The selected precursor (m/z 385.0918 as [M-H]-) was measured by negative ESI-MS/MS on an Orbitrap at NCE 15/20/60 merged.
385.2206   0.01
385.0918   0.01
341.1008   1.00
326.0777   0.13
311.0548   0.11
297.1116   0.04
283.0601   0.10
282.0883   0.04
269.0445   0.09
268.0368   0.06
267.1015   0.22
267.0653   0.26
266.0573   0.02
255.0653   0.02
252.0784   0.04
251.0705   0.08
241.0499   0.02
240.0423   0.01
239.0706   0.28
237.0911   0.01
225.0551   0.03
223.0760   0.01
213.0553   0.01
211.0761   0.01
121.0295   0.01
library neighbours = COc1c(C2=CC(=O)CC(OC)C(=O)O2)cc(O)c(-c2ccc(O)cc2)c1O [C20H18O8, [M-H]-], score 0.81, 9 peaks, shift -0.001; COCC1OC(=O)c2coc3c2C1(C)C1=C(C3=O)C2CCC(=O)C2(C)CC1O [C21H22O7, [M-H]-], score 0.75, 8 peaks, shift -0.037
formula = C20H18O8
fragments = 341.1008 C19H17O6-; 326.0777 C18H14O6-; 267.1015 C17H15O3-; 267.0653 C16H11O4-; 239.0706 C15H11O3-
smiles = COc1cc(-c2ccc(O)cc2)c(OC)c(O)c1C1=CC(=O)OC1CC(=O)O
name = Terphenolide
